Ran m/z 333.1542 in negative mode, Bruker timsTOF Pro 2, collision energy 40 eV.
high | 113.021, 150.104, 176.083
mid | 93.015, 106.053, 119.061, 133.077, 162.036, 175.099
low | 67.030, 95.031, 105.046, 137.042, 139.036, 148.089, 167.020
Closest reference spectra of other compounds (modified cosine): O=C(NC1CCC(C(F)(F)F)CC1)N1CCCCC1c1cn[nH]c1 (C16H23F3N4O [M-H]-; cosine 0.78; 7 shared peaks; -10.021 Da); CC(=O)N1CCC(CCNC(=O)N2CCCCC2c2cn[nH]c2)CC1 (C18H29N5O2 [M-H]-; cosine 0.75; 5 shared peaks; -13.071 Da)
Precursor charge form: [M-H]-
Which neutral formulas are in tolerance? C17H20F2N4O (+2.9 ppm), C13H25F3O6 (+3.5 ppm), C10H23N8O3P (-4.8 ppm), C20H19FN4 (+6.3 ppm); 37 CHNOPSFCl formulas within 10 ppm
Candidate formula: C17H20F2N4O
MS2 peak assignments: 176.083 C9H10N3O-, 150.104 C8H12N3-, 113.021 C6H3F2-
Q: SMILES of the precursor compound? CC(NC(=O)N1CCCCC1c1cn[nH]c1)c1cccc(F)c1F
